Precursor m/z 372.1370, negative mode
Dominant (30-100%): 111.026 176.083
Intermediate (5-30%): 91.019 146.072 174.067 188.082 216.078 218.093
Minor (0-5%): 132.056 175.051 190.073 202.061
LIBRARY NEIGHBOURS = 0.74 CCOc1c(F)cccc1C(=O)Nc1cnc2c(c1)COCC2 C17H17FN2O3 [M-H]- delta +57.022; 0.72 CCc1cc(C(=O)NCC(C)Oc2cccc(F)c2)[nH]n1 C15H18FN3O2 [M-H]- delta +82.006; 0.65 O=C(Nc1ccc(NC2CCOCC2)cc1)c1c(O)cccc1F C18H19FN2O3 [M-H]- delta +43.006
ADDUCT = [M-H]-
CANDIDATE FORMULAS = C10H22F2N7O4P (+1.0 ppm), C19H20FN3O4 (+1.3 ppm), C14H24ClN7OS (-2.4 ppm); 89 CHNOPSFCl formulas within 10 ppm
FORMULA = C19H20FN3O4
FRAGMENTS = 216.078 C11H10N3O2-, 176.083 C9H10N3O-, 174.067 C9H8N3O-, 146.072 C8H8N3-, 111.026 C6H4FO-
SMILES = CC(=O)Nc1cc(NC(C)=O)cc(C(=O)NCCOc2ccccc2F)c1
INSTRUMENT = Bruker timsTOF Pro 2
COLLISION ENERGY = 60 eV
CCS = 191.8
